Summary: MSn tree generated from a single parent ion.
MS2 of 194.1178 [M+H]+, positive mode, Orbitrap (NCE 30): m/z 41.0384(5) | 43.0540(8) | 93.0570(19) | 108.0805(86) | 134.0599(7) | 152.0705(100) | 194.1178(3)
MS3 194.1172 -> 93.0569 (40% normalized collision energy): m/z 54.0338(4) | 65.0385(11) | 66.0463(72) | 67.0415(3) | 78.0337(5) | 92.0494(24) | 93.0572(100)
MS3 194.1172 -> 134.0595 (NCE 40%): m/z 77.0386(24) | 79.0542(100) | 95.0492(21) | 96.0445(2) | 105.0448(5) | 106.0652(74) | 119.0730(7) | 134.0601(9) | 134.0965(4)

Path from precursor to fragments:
C11H16NO2+ -(C5H9O2)-> C6H7N+
C11H16NO2+ -(C3H8O)-> C8H8NO+
1. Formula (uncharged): C11H15NO2
2. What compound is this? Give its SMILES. Cc1c(NC(C)C)cccc1C(=O)O
